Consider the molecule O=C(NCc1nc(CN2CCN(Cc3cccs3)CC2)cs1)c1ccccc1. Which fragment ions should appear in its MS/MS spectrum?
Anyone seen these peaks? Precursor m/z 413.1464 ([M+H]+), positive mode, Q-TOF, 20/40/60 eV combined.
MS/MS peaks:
- Intense (30-100%): 97.011 [C5H5S+], 413.147 [C21H25N4OS2+]
- Moderate (5-30%): 83.060 [C4H7N2+], 84.068 [C4H8N2+], 99.007, 105.034 [C7H5O+], 231.059 [C12H11N2OS+], 315.128 [C16H19N4OS+]
CCS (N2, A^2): 189.4
